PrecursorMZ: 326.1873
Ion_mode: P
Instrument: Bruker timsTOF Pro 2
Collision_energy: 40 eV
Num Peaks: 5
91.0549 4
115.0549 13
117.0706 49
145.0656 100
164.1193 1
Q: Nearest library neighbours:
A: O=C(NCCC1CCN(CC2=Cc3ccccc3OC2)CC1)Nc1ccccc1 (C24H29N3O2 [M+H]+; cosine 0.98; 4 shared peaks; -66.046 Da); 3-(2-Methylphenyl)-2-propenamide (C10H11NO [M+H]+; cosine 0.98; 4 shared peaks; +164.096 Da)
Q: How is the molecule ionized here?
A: [M+H]+
Q: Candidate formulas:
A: C19H23N3O2 (+3.1 ppm), C14H29FNO4P (-5.5 ppm), C16H27N3O2S (-7.3 ppm); 27 CHNOPSFCl formulas within 10 ppm
Q: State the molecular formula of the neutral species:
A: C19H23N3O2
Q: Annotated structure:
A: c1ccc2c(c1C(=O)NC1CCOC1c1cnn(CC)c1)CCC2
